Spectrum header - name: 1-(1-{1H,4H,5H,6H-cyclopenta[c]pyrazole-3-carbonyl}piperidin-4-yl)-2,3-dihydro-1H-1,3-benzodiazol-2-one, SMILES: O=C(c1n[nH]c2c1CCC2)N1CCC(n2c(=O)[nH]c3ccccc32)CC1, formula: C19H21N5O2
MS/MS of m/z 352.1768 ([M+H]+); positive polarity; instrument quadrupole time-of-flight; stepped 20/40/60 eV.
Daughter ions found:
77.0396	6	C6H5+
84.0818	8	C5H10N+
135.0558	100	C7H7N2O+
173.0715	3	C10H9N2O+
201.1028	4	C12H13N2O+
218.1296	67	C12H16N3O+
244.1096	2	C13H14N3O2+
352.1777	65	C19H22N5O2+
CCS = 185.4
